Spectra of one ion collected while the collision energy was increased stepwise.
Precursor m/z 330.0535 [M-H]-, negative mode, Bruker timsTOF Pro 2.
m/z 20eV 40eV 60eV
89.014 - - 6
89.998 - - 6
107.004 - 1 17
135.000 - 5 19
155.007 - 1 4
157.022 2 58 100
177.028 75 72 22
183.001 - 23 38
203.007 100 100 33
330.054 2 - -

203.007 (C7H2F3N2O2-) dominates at low energy and 157.022 (C6H3F2N2O-) at high energy.
FORMULA: C13H12F3N3O2S
SMILES: C(CNC(=O)Nc1cc(C(F)(F)F)c[nH]c1=O)c1ccsc1
